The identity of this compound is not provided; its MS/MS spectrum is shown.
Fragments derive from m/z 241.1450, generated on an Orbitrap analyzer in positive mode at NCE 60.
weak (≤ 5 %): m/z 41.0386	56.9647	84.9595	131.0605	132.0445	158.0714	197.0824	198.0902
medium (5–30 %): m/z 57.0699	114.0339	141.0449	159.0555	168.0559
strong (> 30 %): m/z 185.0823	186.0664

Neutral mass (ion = [M+H]+): 241.1450 - 1.0073 = 240.1377 Da.
Within 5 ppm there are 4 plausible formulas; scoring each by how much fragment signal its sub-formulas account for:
C14H16N4 +0.9 ppm, 63%
C10H21FO5 +1.8 ppm, 47%
C6H20N6O2S +3.7 ppm, 6%
m/z 168.0559 -> C10H6N3+ (from C14H16N4); no match within C10H21FO5.
Fragment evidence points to C14H16N4; deviation +0.9 ppm, 9 rings plus double bonds.
What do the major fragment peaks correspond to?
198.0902 C11H10N4+, loss of C3H7
197.0824 C11H9N4+, loss of C3H8
185.0823 C10H9N4+, loss of butene (C4H8)
168.0559 C10H6N3+, loss of C4H11N
57.0699 C4H9+, loss of C10H8N4; butyl cation
41.0386 C3H5+, loss of C11H12N4
Product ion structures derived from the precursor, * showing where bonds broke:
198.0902 *Cn1cnc2c(N)nc3ccccc3c21
197.0824 *Cn1cnc2c(N)nc3ccccc3c21
185.0823 *n1cnc2c(N)nc3ccccc3c21
168.0559 *c1nc2ccccc2c2c1ncn2*
The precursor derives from Imiquimod (C14H16N4), SMILES CC(C)Cn1cnc2c(N)nc3ccccc3c21.
Compound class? Quinolines and derivatives / Imidazoquinolines
